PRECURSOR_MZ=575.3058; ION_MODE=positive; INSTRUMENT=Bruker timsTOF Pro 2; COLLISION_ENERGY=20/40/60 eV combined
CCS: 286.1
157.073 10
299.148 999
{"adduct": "[2M+Na]+", "neutral_mass": "276.1586", "formula": "C14H20N4O2", "groups": "amide, pyrazole", "smiles": "CC(=O)N1CC(C(=O)NC2CCCc3nn(C)cc32)C1"}
